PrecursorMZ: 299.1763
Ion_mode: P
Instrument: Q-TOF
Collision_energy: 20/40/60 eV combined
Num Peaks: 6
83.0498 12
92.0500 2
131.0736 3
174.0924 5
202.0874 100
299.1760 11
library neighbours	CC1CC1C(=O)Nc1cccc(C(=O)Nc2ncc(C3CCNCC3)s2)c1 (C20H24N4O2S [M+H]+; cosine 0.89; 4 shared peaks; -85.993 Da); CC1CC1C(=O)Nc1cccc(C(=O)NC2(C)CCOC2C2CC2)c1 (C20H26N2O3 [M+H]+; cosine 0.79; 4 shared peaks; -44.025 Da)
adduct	[M+H-CH3OH]+
formula	C19H26N2O3
fragments	202.0874 C12H12NO2+, 174.0924 C11H12NO+, 83.0498 C5H7O+
smiles	C1CC1C(C)(CNC(=O)c1cccc(NC(=O)C2CC2C)c1)OC
